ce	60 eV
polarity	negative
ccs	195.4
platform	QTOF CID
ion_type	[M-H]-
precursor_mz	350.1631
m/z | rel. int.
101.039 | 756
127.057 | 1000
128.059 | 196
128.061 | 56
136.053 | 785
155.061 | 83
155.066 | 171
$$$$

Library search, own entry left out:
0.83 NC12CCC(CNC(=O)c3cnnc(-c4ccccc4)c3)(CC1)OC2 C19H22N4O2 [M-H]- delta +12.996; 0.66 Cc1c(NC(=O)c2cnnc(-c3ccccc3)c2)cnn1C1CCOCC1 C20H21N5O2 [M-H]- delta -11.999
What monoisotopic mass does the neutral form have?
351.1695
Molecular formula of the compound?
C19H21N5O2
Assign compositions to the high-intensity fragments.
155.061 C10H7N2-
Which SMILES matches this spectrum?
COCCn1nc(C)c(NC(=O)c2cnnc(-c3ccccc3)c2)c1C
What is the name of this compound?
N-[1-(2-methoxyethyl)-3,5-dimethyl-1H-pyrazol-4-yl]-6-phenylpyridazine-4-carboxamide
